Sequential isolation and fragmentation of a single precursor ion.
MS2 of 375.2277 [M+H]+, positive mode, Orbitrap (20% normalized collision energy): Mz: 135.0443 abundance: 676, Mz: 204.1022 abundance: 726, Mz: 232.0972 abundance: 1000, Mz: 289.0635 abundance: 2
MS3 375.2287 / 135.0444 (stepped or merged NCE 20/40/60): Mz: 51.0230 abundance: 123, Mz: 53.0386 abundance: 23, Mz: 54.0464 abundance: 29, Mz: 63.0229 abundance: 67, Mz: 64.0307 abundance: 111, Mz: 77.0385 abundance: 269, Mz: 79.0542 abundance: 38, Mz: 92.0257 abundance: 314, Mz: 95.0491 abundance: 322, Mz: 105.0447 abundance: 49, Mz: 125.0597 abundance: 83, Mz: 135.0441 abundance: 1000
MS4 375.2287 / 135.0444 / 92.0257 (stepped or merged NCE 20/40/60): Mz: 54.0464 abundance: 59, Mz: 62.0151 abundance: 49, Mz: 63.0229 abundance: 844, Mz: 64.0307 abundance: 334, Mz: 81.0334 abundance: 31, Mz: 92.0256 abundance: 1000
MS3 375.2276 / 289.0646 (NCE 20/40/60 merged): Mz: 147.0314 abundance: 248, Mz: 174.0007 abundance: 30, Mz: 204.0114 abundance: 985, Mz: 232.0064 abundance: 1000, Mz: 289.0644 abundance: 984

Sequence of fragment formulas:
C21H31N2O4+, minus C13H24N2O2 gives C8H7O2+, minus C2H3O gives C6H4O+
{"formula": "C21H30N2O4", "smiles": "COc1ccc(C(=O)N2CCCC2C(=O)NCC2CCOC2C(C)C)cc1"}
